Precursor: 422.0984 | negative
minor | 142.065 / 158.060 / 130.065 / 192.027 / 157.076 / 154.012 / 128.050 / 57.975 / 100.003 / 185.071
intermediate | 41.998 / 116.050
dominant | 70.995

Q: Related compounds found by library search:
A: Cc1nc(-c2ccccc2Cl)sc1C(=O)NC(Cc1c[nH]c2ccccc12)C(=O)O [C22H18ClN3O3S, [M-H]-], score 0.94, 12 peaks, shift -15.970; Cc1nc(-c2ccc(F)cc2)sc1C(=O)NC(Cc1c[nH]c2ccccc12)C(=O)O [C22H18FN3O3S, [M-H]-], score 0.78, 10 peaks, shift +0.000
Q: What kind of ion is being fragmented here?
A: [M-H]-
Q: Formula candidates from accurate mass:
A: C22H18FN3O3S (+0.9 ppm), C14H27Cl2NO9 (-1.4 ppm), C33H13N (+2.1 ppm), C11H18ClF4N7O4 (+2.8 ppm), C21H23ClFNO3S (-3.4 ppm); 110 CHNOPSFCl formulas within 5 ppm
Q: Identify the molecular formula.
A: C22H18FN3O3S
Q: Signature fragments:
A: 41.998 = cyanate
Q: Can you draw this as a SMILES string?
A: Cc1nc(-c2ccccc2F)sc1C(=O)NC(Cc1c[nH]c2ccccc12)C(=O)O
Q: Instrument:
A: Orbitrap ID-X
Q: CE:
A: 60% (normalized)
